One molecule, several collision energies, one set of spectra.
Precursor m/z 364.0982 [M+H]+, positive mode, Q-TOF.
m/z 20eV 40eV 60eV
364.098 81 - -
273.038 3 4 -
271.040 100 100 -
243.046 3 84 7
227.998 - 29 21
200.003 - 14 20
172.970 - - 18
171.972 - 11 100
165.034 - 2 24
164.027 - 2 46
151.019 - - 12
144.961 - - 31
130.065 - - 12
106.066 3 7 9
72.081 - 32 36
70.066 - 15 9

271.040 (C12H13Cl2N2O+) dominates at low energy and 171.972 (C7H4Cl2N+) at high energy.
fragments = 271.040 C12H13Cl2N2O+, 243.046 C11H13Cl2N2+, 227.998 C10H8Cl2NO+, 200.003 C9H8Cl2N+, 171.972 C7H4Cl2N+, 164.027 C9H7ClN+, 144.961 C6H3Cl2+, 130.065 C9H8N+
formula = C18H19Cl2N3O
smiles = CN(CCc1ccccn1)C1CCN(c2ccc(Cl)c(Cl)c2)C1=O
